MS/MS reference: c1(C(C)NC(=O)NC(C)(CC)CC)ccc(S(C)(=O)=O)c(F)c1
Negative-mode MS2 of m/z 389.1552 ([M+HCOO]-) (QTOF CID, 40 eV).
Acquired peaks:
m/z | Relative intensity | label
:-: | :-: | :-:
173.008 | 100 | C7H6FO2S-
216.050 | 9 | C9H11FNO2S-
201.026 | 7 | 
153.002 | 6 | C7H5O2S-
242.030 | 5 | C10H9FNO3S-
155.017 | 5 | C7H7O2S-
186.003 | 4 | 
343.150 | 3 | C16H24FN2O3S-
227.007 | 3 | 
169.033 | 3 | C8H9O2S-
CCS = 192.8
